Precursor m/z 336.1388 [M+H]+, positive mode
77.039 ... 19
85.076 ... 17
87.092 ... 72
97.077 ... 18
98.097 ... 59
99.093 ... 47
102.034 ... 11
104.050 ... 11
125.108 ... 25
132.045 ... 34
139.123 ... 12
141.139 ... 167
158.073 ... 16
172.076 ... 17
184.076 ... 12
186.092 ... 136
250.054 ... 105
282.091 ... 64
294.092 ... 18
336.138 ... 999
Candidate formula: C16H21N3O3S. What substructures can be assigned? tertiary amine, sulfonamide, benzene ring, piperazine. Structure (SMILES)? C1CC1CN1CCN(S(=O)(=O)Cc2noc3ccccc23)CC1. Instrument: Bruker timsTOF Pro 2. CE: 20/40/60 eV combined. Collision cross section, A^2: 173.2.
